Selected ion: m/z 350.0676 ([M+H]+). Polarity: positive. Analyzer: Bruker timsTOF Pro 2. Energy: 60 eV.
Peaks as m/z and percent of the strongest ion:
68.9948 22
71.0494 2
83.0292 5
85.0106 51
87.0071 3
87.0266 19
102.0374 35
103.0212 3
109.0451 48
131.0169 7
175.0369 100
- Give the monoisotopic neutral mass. 349.0596
- Elemental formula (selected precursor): C14H15F3NO4S+
- Major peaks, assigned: 175.0369 C8H6F3O+, 102.0374 C4H8NS+, 85.0106 C4H5S+
- Assignment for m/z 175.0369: C8H6F3O+
- Neutral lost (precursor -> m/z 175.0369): C6H9NO3S
- Give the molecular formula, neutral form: C14H14F3NO4S
- Rings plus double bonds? 7
- Substructures: carboxylic acid; amide; thioether; benzene ring; trifluoromethyl
- Write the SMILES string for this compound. O=C(Cc1ccc(OC(F)(F)F)cc1)NC1(C(=O)O)CCSC1
